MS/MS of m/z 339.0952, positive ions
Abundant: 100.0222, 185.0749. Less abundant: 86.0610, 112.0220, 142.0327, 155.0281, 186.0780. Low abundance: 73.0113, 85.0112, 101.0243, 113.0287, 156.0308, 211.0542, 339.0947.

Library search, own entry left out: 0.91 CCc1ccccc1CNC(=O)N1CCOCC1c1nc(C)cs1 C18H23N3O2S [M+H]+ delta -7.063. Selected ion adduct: [M+H]+. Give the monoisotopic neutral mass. 338.0871. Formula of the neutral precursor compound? C14H18N4O2S2. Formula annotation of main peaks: 185.0749 C8H13N2OS+, 155.0281 C6H7N2OS+, 142.0327 C6H8NOS+, 112.0220 C5H6NS+, 100.0222 C4H6NS+, 86.0610 C4H8NO+. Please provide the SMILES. Cc1csc(C2COCCN2C(=O)NCCc2cscn2)n1. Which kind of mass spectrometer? Bruker timsTOF Pro 2. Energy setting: stepped 20/40/60 eV. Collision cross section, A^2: 174.4.
